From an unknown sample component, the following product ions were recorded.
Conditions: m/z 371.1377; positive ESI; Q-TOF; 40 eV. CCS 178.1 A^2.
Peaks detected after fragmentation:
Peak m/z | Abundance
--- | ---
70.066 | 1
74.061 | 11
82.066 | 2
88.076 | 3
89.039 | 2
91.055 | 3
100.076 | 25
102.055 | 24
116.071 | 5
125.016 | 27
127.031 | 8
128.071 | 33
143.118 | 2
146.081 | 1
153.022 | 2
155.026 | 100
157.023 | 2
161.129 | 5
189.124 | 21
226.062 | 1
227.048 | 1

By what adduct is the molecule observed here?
[M+H]+
Give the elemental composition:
C17H23ClN2O5
Can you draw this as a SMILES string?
COc1ccc(Cl)cc1CC(=O)N1CCOC(CN(C)CC(=O)O)C1
